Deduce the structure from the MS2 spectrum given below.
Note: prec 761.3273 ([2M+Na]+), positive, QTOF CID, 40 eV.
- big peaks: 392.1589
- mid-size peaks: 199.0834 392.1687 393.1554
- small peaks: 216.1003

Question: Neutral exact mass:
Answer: 369.1689
Question: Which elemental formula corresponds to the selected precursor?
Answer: C40H46N6NaO8+
Question: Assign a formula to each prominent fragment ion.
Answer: 392.1589 C20H23N3NaO4+
Question: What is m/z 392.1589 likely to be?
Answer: C20H23N3NaO4+
Question: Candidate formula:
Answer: C20H23N3O4
Question: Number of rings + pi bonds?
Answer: 11
Question: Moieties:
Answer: ester; amide; lactam; benzene ring
Question: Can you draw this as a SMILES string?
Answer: Cc1[nH]c(C(=O)Nc2ccc(N3CCCC3=O)cc2)c(C)c1C(=O)OCC
